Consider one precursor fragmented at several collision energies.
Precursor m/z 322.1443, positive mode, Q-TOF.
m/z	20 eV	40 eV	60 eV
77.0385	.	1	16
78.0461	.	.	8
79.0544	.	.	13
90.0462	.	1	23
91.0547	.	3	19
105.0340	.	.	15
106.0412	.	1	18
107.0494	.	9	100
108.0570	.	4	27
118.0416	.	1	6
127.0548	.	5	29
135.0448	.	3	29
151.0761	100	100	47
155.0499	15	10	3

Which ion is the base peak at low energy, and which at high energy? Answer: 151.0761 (C9H11O2+) and 107.0494 (C7H7O+), respectively.
{"adduct": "[M+H]+", "fragments": "155.0499 C11H7O+; 151.0761 C9H11O2+; 135.0448 C8H7O2+; 127.0548 C10H7+; 108.0570 C7H8O+; 107.0494 C7H7O+; 106.0412 C7H6O+; 105.0340 C7H5O+", "formula": "C20H19NO3", "smiles": "COc1ccc(CNC(=O)c2ccc3ccccc3c2)cc1OC", "name": "N-[(3,4-dimethoxyphenyl)methyl]naphthalene-2-carboxamide"}
